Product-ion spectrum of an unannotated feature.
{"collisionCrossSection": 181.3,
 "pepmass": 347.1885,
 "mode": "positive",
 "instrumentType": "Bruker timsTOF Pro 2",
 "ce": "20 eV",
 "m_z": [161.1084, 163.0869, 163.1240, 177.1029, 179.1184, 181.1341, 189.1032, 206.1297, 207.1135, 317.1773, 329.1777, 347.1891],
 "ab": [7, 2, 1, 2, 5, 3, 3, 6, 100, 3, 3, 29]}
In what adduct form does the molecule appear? [M+H]+
Molecular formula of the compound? C18H23FN4O2
Identify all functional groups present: amide; pyridine; pyrazole; aryl fluoride
Structure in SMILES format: CCn1cc(C(=O)NC(C)c2cncc(F)c2)c(C2CCOCC2)n1
